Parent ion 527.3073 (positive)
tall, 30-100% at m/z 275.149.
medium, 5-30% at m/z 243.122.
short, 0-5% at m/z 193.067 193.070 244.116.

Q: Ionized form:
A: [2M+Na]+
Q: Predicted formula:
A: C12H20N4O2
Q: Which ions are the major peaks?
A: 275.149 C12H20N4NaO2+; 243.122 C11H16N4NaO+; 193.070 C6H10N4NaO2+
Q: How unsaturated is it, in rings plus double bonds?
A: 5
Q: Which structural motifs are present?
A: amide; methoxy
Q: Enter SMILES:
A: COCCC(=O)Nc1ncn(C2CCCCC2)n1
Q: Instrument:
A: Bruker timsTOF Pro 2
Q: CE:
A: 60 eV
Q: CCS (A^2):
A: 242.8
